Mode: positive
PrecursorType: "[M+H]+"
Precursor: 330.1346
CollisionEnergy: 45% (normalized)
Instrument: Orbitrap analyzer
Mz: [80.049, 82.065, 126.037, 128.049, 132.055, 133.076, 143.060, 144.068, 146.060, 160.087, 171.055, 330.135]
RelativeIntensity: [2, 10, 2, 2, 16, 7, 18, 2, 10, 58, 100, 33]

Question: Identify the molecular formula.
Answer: C19H15N5O
Question: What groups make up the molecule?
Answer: amide, benzene ring, pyridine, imidazole
Question: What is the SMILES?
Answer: O=C(Nc1cccc2ncccc12)c1ccc2nc(C3CC3)cn2n1
